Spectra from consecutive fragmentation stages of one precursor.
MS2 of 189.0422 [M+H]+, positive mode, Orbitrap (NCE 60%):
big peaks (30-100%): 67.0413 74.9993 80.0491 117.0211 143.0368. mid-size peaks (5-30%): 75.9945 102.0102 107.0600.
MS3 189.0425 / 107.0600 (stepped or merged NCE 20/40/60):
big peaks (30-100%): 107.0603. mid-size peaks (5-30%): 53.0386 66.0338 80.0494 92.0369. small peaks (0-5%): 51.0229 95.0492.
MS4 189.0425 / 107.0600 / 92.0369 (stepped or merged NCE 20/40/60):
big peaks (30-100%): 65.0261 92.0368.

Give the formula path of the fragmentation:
C7H10ClN2O2+, minus CH3ClO2 gives C6H7N2+, minus CH3 gives C5H4N2+
FORMULA: C7H9ClN2O2
SMILES: Cc1nn(C(C)C(=O)O)cc1Cl
